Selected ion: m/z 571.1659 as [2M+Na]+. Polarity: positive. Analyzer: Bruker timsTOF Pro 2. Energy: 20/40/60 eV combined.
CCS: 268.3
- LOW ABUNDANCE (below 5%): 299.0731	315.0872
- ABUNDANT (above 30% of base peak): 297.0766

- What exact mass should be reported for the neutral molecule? 274.0873
- Neutral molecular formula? C15H15ClN2O
- Ring/double-bond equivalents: 9
